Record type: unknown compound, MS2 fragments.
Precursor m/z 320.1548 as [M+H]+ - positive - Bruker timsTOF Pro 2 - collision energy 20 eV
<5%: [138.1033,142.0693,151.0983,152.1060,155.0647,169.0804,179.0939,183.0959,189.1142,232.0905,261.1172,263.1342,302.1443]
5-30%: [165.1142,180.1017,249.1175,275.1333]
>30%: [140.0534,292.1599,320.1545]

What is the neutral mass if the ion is [M+H]+? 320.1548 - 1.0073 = 319.1475 Da.
31 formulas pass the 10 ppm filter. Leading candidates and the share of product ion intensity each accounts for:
C12H22FN5O2S -0.9 ppm, 92%
C15H21N5OS +2.6 ppm, 100%
C12H19F2N5O3 +6.0 ppm, 62%
C14H25NO5S +6.8 ppm, 85%
Note: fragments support C15H21N5OS best. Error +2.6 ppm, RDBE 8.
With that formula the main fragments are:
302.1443 C15H20N5S+, loss of water (H2O)
292.1599 C14H22N5S+, loss of carbon monoxide (CO)
275.1333 C14H19N4S+, loss of formamide (or NH3 + CO) (CH3NO)
183.0959 C9H15N2S+, loss of C6H7N3O
180.1017 C8H12N4O+, loss of C7H10NS
165.1142 C8H13N4+, loss of C7H9NOS
140.0534 C7H10NS+, loss of C8H12N4O
138.1033 C7H12N3+, loss of C8H10N2OS
For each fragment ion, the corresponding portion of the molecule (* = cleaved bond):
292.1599 *CN(CCN(*)c1cnn(C)c1)Cc1csc(C(C)C)n1
180.1017 *N1CCN(c2cnn(C)c2)C(=O)C1
140.0534 *Cc1csc(C(C)C)n1
Everything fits CC(C)c1nc(CN2CCN(c3cnn(C)c3)C(=O)C2)cs1, a C15H21N5OS molecule.
